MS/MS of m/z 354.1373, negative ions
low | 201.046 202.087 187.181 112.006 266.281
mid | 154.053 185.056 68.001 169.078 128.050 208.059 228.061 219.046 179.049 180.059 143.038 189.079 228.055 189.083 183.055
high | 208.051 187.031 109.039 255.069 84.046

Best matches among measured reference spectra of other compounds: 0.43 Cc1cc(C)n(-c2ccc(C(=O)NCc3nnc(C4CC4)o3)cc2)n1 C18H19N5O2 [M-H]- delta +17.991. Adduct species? [M-H]-. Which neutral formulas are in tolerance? C18H18FN5O2 (+0.3 ppm), C12H20F3N5O4 (-6.1 ppm), C10H19F2N7O5 (+8.5 ppm), C12H25N3O7S (+9.2 ppm); 57 CHNOPSFCl formulas within 10 ppm. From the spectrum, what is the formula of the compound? C18H18FN5O2. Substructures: amide; benzene ring; pyrazole; aryl fluoride. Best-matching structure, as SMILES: Cc1cc(C)n(-c2ccc(C(=O)NCc3nnc(C4CC4)o3)cc2F)n1. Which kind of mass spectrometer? Bruker timsTOF Pro 2. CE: 60 eV. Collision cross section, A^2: 196.8.
